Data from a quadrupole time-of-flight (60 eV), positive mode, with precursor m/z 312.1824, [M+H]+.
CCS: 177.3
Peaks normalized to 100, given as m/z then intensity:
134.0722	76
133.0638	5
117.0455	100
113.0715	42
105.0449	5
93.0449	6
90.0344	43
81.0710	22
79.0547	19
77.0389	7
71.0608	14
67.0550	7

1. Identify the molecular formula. C17H21N5O
2. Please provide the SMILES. N(c1ccc(C#N)c(C)n1)C1CCC(Cc2nnc(CC)o2)C1
